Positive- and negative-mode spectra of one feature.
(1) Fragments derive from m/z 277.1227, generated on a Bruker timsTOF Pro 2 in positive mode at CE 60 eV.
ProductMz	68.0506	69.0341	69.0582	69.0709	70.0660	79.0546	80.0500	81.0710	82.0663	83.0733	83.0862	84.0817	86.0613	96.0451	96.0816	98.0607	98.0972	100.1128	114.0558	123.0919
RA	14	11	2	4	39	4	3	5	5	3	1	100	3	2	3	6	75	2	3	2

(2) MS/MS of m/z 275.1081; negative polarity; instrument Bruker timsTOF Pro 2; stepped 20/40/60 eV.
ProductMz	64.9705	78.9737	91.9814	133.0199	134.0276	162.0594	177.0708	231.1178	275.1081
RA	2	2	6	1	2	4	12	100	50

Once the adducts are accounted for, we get 276.1154 from 277.1227 as [M+H]+; 276.1154 from 275.1081 as [M-H]-.
{"formula": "C11H20N2O4S", "fragments": "from the [M-H]- precursor, 231.1178 C10H19N2O2S-; 177.0708 C6H13N2O2S-; 162.0594 C6H12NO2S-; 91.9814 CH2NO2S-", "smiles": "CC1CCCN(S(=O)(=O)N2CCC(C(=O)O)C2)C1"}
